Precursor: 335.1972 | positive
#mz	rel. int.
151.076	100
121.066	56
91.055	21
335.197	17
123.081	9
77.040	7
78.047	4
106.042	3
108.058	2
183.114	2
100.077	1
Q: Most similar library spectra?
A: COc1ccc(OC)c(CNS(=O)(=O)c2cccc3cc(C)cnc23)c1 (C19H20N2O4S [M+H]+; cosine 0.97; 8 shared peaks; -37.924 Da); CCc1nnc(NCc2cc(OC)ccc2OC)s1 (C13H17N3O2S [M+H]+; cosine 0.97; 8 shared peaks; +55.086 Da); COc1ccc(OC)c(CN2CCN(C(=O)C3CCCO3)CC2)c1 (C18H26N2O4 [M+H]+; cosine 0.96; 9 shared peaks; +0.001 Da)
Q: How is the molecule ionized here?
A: [M+H]+
Q: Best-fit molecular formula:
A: C18H26N2O4
Q: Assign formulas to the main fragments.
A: 151.076 C9H11O2+, 123.081 C8H11O+, 121.066 C8H9O+, 91.055 C7H7+, 77.040 C6H5+
Q: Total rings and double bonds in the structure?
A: 7
Q: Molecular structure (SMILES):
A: CN1CCOC(C(=O)N(Cc2cc(OC)ccc2OC)C2CC2)C1
Q: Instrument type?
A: Bruker timsTOF Pro 2
Q: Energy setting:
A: stepped 20/40/60 eV
Q: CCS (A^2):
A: 180.7
